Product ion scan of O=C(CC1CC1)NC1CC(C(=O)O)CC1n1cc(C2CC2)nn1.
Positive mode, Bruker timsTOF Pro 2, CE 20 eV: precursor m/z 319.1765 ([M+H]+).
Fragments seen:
strong (>30%): 319.1779 209.1292 237.1353 192.1046 128.0714 191.1187 291.1710 235.1081
medium (5-30%): 146.0970 217.0982 263.1399 263.1150 273.1607 110.0720 174.0920 82.0661
CCS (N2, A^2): 172.0
